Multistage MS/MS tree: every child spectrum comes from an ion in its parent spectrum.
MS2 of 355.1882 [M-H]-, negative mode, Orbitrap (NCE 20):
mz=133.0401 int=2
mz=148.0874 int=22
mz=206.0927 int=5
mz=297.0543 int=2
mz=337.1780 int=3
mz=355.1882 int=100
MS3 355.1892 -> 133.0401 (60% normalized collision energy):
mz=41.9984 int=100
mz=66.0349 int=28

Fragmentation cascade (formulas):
C18H23N6O2- -(C11H18N4O)-> C7H5N2O-
{"formula": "C18H24N6O2", "smiles": "CN(C)c1ncccc1C(=O)NCC1CCC(c2nc(C3CC3)n[nH]2)O1"}
